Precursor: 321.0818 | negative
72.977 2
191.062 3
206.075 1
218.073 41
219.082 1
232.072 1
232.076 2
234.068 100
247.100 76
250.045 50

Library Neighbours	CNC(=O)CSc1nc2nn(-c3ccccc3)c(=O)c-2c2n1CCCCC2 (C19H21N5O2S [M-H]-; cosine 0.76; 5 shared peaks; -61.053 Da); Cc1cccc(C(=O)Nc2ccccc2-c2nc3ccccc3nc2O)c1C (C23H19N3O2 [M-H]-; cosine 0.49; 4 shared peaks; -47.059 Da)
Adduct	[M-H]-
Formula	C17H14N4OS
Fragments	250.045 C14H8N3S-; 218.073 C14H8N3-
Smiles	CNC(=O)CSc1nc2ccccc2c2nc3ccccc3n12
Instrument	Bruker timsTOF Pro 2
Collision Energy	20/40/60 eV combined
Ccs	171.6
